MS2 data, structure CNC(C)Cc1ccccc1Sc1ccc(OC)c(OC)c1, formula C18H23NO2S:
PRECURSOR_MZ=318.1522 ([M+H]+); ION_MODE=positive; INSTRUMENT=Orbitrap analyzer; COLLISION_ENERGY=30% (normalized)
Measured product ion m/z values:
strong (>30%): 149.0419 [C9H9S+] 287.1100 [C17H19O2S+]
medium (5-30%): 123.0440 [C7H7O2+] 138.0675 [C8H10O2+] 169.0319 [C8H9O2S+] 227.0526 [C14H11OS+] 243.0473 [C14H11O2S+] 285.0945 [C17H17O2S+]
weak (<5%): 165.0911 209.0632
